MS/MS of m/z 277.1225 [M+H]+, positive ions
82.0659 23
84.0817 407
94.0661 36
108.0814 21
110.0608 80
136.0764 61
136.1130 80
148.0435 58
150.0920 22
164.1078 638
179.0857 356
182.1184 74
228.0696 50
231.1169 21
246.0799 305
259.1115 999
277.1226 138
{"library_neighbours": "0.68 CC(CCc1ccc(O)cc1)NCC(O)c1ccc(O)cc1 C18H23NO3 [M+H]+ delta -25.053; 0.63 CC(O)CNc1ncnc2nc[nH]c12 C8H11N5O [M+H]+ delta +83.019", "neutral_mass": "276.1144", "candidate_formulas": "C11H20N2O4S (+3.1 ppm), C14H17ClN4 (+3.8 ppm), C11H21ClN4S (-8.4 ppm); 25 CHNOPSFCl formulas within 10 ppm", "formula": "C11H20N2O4S", "fragments": "259.1115 C11H19N2O3S+; 246.0799 C10H16NO4S+; 179.0857 C6H15N2O2S+; 164.1078 C10H14NO+; 84.0817 C5H10N+", "neutral_losses": "H2O (water) to 259.1115, CH5N (methylamine) to 246.0799", "diagnostic_ions": "84.0817 = tetrahydropyridinium (piperidine type)", "groups": "amide; alcohol; sulfonamide; piperidine", "name": "1-(1-hydroxycyclobutanecarbonyl)-N-methylpiperidine-3-sulfonamide", "smiles": "CNS(=O)(=O)C1CCCN(C(=O)C2(O)CCC2)C1", "instrument": "Bruker timsTOF Pro 2", "collision_energy": "stepped 20/40/60 eV", "ccs": "154.9"}
